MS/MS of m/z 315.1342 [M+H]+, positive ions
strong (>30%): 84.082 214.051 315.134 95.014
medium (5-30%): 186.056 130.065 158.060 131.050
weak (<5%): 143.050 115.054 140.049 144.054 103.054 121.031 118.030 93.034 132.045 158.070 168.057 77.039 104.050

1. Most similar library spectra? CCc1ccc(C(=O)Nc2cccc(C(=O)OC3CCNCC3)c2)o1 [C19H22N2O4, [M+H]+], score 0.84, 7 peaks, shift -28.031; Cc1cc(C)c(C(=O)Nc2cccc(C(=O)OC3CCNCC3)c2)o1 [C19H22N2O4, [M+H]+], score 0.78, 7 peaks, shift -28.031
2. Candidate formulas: C17H18N2O4 (+0.8 ppm), C14H25ClF2OS (-4.3 ppm), C16H23ClO4 (-5.0 ppm), C12H27ClN2OS2 (+5.1 ppm), C17H21ClF2O (+6.4 ppm); 49 CHNOPSFCl formulas within 10 ppm
3. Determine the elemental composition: C17H18N2O4
4. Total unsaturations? 10
5. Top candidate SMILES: O=C(OCC1CCCN1)c1cccc(NC(=O)c2ccco2)c1
6. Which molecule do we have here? (pyrrolidin-2-yl)methyl 3-(furan-2-amido)benzoate
7. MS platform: Bruker timsTOF Pro 2
8. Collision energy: stepped 20/40/60 eV
9. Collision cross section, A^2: 178.5
